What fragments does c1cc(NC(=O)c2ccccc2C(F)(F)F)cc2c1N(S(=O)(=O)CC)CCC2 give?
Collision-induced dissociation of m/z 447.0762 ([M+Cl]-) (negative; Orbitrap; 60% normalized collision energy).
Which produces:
  63.9618 <55%>
  93.0009 <100%>
  145.0261 <13%>
